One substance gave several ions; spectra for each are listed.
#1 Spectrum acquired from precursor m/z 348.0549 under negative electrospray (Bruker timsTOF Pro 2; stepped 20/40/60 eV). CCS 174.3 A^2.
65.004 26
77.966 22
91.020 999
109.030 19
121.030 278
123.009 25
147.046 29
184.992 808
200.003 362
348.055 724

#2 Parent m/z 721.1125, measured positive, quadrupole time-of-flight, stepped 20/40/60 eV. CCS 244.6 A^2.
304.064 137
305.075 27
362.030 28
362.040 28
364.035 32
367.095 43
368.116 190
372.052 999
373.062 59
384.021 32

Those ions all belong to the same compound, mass 349.0622 from 348.0549 as [M-H]-; 349.0616 from 721.1125 as [2M+Na]+.
Composition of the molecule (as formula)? C16H15NO6S
Fragmentation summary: from the [2M+Na]+ precursor, 372.052 C16H15NNaO6S+, 304.064 C15H14NO4S+
Resolved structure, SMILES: O=C(O)C(Cc1ccccc1)NS(=O)(=O)c1cccc2c1OCO2
State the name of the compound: (2R)-2-(1,3-dioxaindane-4-sulfonamido)-3-phenylpropanoic acid
